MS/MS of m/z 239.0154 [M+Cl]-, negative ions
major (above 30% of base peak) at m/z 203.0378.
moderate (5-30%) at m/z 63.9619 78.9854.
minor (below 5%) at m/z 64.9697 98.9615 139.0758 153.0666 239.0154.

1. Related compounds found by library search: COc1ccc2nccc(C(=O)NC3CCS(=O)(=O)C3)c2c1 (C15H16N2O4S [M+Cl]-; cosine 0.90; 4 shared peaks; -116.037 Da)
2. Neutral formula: C8H12O4S
3. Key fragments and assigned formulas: 203.0378 C8H11O4S-, 78.9854 CH3O2S-, 63.9619 O2S-
4. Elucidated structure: C12(C(=O)O)CCC(C1)S(=O)(=O)CC2
5. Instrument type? Orbitrap ID-X
6. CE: merged NCE 15/20/60
